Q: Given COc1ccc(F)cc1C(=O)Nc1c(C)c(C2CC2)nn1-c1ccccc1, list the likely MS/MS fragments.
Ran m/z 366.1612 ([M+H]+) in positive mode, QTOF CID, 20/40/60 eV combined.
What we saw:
strong (>30%): 153.0355 [C8H6FO2+] 366.1624 [C21H21FN3O2+]
medium (5-30%): 95.0297 [C6H4F+] 97.0455 [C6H6F+] 110.0169 138.0119
weak (<5%): 77.0388 [C6H5+] 212.1190 213.1253 214.1338 [C13H16N3+] 215.1183
